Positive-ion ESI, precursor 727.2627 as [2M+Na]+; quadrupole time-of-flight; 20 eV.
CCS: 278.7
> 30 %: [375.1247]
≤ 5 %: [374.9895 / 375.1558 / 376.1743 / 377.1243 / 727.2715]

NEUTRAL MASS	352.1358
FORMULA	C19H20N4OS
